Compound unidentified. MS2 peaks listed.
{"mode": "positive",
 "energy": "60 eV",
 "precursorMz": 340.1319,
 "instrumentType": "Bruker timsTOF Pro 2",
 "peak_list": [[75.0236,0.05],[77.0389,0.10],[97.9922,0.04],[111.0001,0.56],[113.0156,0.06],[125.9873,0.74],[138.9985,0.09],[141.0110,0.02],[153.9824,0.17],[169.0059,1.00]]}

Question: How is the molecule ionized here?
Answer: [M+H]+
Question: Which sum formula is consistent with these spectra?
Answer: C17H22ClNO4
Question: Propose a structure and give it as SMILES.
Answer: COc1cc(Cl)ccc1C(=O)N1CCC(CC(=O)OCC)CC1
